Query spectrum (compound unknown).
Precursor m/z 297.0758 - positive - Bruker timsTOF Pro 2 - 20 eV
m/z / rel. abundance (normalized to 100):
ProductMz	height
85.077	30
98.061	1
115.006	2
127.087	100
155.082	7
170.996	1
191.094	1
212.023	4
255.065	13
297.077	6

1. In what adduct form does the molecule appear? [M+H]+
2. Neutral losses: C2H2O (ketene) to 255.065
3. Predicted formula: C12H13ClN4O3
4. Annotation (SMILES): NC1(c2nc(-c3ccc(Cl)o3)no2)CCN(C(C)=O)C1
